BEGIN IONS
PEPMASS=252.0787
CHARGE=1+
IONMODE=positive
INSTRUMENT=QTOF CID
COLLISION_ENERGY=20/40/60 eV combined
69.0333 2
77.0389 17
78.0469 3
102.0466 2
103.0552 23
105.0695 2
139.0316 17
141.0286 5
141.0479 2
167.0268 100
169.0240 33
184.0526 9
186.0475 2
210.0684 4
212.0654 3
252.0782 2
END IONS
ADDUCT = [M+H-CH3OH]+
NEUTRAL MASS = 283.0975
FORMULA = C14H18ClNO3
RDBE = 6
SMILES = c1(Cl)cc(C)c(C)cc1C(=O)NC(C)CC(=O)OC
NAME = methyl 3-[(2-chloro-4,5-dimethylphenyl)formamido]butanoate
